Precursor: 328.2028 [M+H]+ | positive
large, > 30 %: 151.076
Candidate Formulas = C11H27ClFN7O (+1.7 ppm), C19H25N3O2 (+2.6 ppm), C13H30ClN3O4 (+9.3 ppm); 28 CHNOPSFCl formulas within 10 ppm
Formula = C19H25N3O2
Smiles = COc1ccc(CNC2CCN(c3ccccn3)CC2)cc1OC
Instrument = Bruker timsTOF Pro 2
Collision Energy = 20 eV
Ccs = 176.7
